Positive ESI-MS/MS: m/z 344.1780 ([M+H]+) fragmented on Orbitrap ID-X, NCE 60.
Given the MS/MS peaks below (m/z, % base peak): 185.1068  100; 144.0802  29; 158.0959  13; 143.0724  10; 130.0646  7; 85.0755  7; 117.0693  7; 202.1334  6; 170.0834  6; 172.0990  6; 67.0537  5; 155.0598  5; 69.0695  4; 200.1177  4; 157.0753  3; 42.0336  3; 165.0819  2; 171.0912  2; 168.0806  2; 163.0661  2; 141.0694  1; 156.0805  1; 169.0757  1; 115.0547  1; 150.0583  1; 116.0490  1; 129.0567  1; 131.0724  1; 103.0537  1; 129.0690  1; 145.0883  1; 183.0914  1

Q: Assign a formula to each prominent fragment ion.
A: 202.1334 C12H16N3+; 185.1068 C12H13N2+; 144.0802 C10H10N+; 143.0724 C10H9N+; 130.0646 C9H8N+
Q: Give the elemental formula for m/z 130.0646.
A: C9H8N+
Q: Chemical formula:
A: C19H25N3OS
Q: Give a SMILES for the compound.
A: Cn1cc(-c2ccc(CCNC(=O)CSC3CCCC3)cc2)cn1
Q: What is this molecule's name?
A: 2-(cyclopentylsulfanyl)-N-{2-[4-(1-methyl-1H-pyrazol-4-yl)phenyl]ethyl}acetamide
